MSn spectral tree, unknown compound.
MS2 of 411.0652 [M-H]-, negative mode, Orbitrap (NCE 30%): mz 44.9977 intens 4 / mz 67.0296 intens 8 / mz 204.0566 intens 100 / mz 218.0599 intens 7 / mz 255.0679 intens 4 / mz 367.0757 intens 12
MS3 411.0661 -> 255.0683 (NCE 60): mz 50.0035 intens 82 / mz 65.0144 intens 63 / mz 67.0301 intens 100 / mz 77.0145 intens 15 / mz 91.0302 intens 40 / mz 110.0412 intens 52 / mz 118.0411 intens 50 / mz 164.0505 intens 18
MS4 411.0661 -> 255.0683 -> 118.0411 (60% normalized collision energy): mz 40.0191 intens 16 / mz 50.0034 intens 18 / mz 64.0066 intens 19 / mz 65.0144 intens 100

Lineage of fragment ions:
C20H13ClFN4O3- -(C7H5ClO2)-> C13H8FN4O- -(C7H4FNO)-> C6H4N3-
Provide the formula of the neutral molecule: C20H14ClFN4O3
Name: 7-(4-CHLOROPHENYL)-3-[(4-FLUOROPHENYL)CARBAMOYL]-4H,7H-PYRAZOLO[1,5-A]PYRIMIDINE-5-CARBOXYLIC ACID
Assigned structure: c1cc(NC(=O)c2cnn3c2NC(C(=O)O)=CC3c2ccc(Cl)cc2)ccc1F
